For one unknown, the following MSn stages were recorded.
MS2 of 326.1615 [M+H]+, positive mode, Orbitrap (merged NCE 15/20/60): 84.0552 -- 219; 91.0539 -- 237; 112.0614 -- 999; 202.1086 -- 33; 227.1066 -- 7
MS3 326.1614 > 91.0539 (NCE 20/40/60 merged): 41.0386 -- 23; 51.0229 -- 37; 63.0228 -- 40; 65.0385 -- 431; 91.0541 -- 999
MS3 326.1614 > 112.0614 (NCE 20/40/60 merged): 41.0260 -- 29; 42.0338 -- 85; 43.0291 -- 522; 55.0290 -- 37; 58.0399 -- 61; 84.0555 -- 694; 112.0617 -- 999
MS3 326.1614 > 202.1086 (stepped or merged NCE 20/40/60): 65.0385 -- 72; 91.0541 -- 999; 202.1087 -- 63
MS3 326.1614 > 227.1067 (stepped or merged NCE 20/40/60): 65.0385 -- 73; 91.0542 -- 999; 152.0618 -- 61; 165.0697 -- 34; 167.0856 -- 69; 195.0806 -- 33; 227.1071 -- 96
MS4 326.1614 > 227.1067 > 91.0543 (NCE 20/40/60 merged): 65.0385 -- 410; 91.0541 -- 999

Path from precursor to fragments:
C17H20N5O2+ -(C10H13N5O2)-> C7H7+
C17H20N5O2+ -(C14H14O2)-> C3H6N5+
C17H20N5O2+ -(C7H8O2)-> C10H12N5+
C17H20N5O2+ -(C2H5N5)-> C15H15O2+ -(C8H8O2)-> C7H7+
formula	C17H19N5O2
smiles	COc1cc(CNc2nnn(C)n2)ccc1OCc1ccccc1
